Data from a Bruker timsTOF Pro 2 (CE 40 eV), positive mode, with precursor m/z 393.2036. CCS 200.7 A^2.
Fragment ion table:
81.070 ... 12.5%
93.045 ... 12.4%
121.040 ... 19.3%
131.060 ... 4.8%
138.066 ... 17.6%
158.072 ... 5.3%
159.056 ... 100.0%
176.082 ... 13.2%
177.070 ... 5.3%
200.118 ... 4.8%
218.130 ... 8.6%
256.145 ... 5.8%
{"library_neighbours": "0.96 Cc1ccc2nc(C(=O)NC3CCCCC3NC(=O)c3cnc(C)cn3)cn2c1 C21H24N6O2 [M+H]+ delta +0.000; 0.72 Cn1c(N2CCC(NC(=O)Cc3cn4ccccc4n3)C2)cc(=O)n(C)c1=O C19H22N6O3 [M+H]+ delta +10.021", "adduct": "[M+H]+", "formula": "C21H24N6O2", "fragments": "159.056 C9H7N2O+, 138.066 C6H8N3O+, 121.040 C6H5N2O+", "smiles": "Cc1ccn2cc(C(=O)NC3CCCCC3NC(=O)c3cnc(C)cn3)nc2c1", "name": "rac-5-methyl-N-[(1R,2R)-2-{7-methylimidazo[1,2-a]pyridine-2-amido}cyclohexyl]pyrazine-2-carboxamide"}
